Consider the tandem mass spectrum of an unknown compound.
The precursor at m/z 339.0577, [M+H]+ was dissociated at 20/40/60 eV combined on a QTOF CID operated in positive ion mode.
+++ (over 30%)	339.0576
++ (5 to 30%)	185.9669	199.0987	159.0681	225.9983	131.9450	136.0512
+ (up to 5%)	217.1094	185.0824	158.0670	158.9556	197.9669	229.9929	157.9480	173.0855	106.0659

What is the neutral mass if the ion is [M+H]+? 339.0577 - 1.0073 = 338.0504 Da.
The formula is C12H15BrN6O (+4.0 ppm, RDBE 8).
Peak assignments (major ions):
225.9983 C8H9BrN3+, loss of C4H7N3O
197.9669 C6H5BrN3+, loss of C6H11N3O
185.9669 C5H5BrN3+, loss of C7H11N3O
158.9556 C4H4BrN2+, loss of C8H12N4O
136.0512 C6H6N3O+, loss of C6H10BrN3
Result: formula C12H15BrN6O, SMILES COC1CN(c2ncncc2Br)CC1c1cn(C)nn1
